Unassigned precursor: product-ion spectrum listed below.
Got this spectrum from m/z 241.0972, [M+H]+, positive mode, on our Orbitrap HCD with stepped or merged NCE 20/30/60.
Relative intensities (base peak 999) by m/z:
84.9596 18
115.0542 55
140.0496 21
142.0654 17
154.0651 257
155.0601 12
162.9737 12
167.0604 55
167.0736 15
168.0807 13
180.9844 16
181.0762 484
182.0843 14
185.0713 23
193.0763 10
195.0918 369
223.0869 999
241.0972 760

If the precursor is [M+H]+, then M = 241.0972 - 1.0073 = 240.0899 Da.
Of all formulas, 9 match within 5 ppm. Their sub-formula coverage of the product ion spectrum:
C14H12N2O2 +0.2 ppm, 97%
C6H14ClFN6O -1.0 ppm, 45%
C6H16N4O4S +2.9 ppm, 3%
C9H13ClN6 +3.8 ppm, 3%
Alternative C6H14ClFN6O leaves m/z 181.0762 unexplained; C14H12N2O2 annotates it as C12H9N2+.
Best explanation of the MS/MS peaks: C14H12N2O2 (+0.2 ppm, RDBE 10).
Breaking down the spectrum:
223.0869 C14H11N2O+, loss of water (H2O)
195.0918 C13H11N2+, loss of formic acid (or H2O + CO) (CH2O2)
181.0762 C12H9N2+, loss of acetic acid (C2H4O2)
167.0604 C11H7N2+, loss of C3H6O2
Answer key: 3-(9H-pyrido(3,4-b)indol-1-yl)propanoic acid (C14H12N2O2); SMILES O=C(O)CCc1nccc2c1[nH]c1ccccc12
Structural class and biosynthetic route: Alkaloids / Tryptophan alkaloids / Carboline alkaloids
Which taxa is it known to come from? Picrasma quassioides, Eurycoma longifolia and others
